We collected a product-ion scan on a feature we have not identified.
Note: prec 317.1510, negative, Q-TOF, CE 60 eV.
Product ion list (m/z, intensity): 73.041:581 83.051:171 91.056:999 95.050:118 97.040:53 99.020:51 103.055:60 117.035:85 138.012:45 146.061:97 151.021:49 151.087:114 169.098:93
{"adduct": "[M-H]-", "neutral_mass": "318.1580", "precursor_ion": "C17H21N2O4-", "fragments": "151.087 C8H11N2O-, 95.050 C6H7O-, 91.056 C7H7-, 83.051 C5H7O-, 73.041 C2H5N2O-", "formula": "C17H22N2O4", "rdbe": "8", "groups": "carboxylic acid, amide, lactam, benzene ring", "smiles": "O=C(CN1CCCCCC1=O)NCCc1cccc(C(=O)O)c1"}
